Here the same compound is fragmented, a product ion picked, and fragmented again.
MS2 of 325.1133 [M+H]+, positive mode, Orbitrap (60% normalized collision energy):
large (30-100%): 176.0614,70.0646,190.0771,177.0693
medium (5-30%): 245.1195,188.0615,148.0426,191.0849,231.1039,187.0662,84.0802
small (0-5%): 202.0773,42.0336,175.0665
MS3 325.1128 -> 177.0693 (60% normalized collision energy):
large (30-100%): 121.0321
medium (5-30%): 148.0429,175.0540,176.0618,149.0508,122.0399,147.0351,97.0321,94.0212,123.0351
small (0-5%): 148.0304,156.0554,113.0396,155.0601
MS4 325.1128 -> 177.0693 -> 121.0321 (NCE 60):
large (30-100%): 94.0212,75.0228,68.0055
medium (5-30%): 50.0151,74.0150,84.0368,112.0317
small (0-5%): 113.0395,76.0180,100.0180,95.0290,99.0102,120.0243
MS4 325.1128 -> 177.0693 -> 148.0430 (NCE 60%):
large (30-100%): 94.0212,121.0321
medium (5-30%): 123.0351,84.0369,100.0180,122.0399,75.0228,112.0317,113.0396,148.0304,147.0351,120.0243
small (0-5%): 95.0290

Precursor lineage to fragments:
C14H18FN4O2S+ -(C8H5FN2)-> C6H13N2O2S+ -(C2H4N2)-> C4H9O2S+
C14H18FN4O2S+ -(C8H5FN2)-> C6H13N2O2S+ -(CH3N)-> C5H10NO2S+
Which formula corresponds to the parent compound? C14H17FN4O2S. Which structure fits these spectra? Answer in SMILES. CN(C1CCN(c2ncnc3ccc(F)cc23)C1)S(C)(=O)=O.
